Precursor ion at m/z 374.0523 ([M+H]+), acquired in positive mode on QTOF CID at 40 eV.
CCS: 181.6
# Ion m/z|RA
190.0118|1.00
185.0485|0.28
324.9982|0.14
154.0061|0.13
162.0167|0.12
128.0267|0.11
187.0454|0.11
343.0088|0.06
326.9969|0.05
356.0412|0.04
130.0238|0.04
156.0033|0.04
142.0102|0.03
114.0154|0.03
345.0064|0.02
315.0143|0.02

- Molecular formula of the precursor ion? C15H12ClF3N3O3+
- Ion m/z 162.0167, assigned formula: C6H3F3NO+
- What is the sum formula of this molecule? C15H11ClF3N3O3
- Compute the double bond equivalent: 10
- Canonical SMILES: CNC(=O)c1cc(NC(=O)c2ccc(C(F)(F)F)[nH]c2=O)ccc1Cl
- Name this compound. N-[4-chloro-3-(methylcarbamoyl)phenyl]-2-oxo-6-(trifluoromethyl)-1,2-dihydropyridine-3-carboxamide
